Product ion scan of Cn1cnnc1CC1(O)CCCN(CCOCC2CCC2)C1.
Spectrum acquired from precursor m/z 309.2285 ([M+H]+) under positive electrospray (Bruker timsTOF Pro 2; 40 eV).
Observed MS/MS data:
	96.0817: 5
	98.0720: 23
	98.0975: 8
	108.0817: 5
	126.0921: 100
	140.1082: 6
	144.1029: 30
	150.1030: 3
	180.1144: 4
	180.1394: 7
	208.1707: 59
	212.1655: 30
Ion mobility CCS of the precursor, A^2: 171.6
